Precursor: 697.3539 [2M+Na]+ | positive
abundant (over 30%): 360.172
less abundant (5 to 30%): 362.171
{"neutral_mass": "337.1824", "formula": "C17H27N3O2S", "rdbe": "6", "instrument": "Bruker timsTOF Pro 2", "collision_energy": "stepped 20/40/60 eV", "ccs": "277.3"}
